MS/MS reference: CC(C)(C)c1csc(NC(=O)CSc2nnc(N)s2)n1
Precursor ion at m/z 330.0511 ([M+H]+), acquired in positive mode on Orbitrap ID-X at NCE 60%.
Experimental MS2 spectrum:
# low (0-5%)
229.047 [C9H13N2OS2+]; 185.075 [C8H13N2OS+]; 183.059 [C8H11N2OS+]; 169.080 [C8H13N2S+]; 156.072 [C7H12N2S+]; 145.984 [C3H4N3S2+]; 141.048 [C6H9N2S+]; 59.990 [CH2NS+]
# mid (5-30%)
201.052 [C8H13N2S2+]; 174.041; 142.056 [C6H10N2S+]; 55.029; 43.029
# high (30-100%)
173.979 [C4H4N3OS2+]; 157.079 [C7H13N2S+]; 98.035; 70.040
